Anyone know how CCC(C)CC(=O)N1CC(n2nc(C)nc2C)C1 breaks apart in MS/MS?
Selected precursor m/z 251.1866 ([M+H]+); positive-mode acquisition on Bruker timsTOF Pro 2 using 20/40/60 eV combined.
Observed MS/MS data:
- LOW: 71.0857 [C5H11+] 154.1217 [C9H16NO+]
- MID: 153.1142 [C7H13N4+] 124.0873 [C6H10N3+] 154.0980
- HIGH: 98.0714 [C4H8N3+] 251.1870 [C13H23N4O+]
